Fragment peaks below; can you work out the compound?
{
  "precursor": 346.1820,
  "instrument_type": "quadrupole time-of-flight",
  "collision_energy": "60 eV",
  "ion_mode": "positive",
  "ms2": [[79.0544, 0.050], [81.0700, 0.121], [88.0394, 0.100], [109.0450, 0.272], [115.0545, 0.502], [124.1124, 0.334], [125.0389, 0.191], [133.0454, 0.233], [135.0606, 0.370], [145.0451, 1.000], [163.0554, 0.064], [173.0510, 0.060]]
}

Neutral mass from [M+H]+: 346.1820 - 1.0073 = 345.1747 Da.
42 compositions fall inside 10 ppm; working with C20H24FNO3 (+2.0 ppm; RDBE 9).
Fragment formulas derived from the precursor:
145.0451 C10H6F+, loss of C10H19NO3
135.0606 C9H8F+, loss of C11H17NO3
133.0454 C9H6F+, loss of C11H19NO3
125.0389 C10H5+, loss of C10H20FNO3
124.1124 C8H14N+, loss of C12H11FO3
115.0545 C9H7+, loss of C11H18FNO3
109.0450 C7H6F+, loss of C13H19NO3; fluorobenzyl
88.0394 C3H6NO2+, loss of C17H19FO
81.0700 C6H9+, loss of C14H16FNO3
The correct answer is methyl 1-[2-(4-fluorophenyl)cyclopropanecarbonyl]-octahydro-1H-indole-2-carboxylate, C20H24FNO3, SMILES COC(=O)C1CC2CCCCC2N1C(=O)C1CC1c1ccc(F)cc1.
